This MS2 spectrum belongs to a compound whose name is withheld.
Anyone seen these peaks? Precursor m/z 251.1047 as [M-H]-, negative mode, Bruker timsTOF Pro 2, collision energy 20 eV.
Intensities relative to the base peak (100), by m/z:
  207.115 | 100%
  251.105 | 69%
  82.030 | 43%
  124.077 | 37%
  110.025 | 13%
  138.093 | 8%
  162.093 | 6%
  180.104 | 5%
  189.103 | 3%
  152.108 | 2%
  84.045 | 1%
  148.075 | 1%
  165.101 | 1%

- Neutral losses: CO2 (carbon dioxide) to 207.115
- Give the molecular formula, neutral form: C12H16N2O4
- Canonical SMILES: Cc1ncoc1C(=O)N1CCCC(C)C1C(=O)O
